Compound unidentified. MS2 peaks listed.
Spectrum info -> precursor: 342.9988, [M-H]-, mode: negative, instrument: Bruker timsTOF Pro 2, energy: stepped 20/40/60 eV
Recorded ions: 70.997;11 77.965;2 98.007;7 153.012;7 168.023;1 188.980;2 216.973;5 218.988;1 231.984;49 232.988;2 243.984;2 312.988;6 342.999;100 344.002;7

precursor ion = C13H12ClN2O3S2-
fragments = 231.984 C8H7ClNO3S-; 153.012 C8H6ClO-; 98.007 C4H4NS-
formula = C13H13ClN2O3S2
smiles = n1csc(CNS(=O)(=O)c2cc(Cl)cc3c2OCC3)c1C
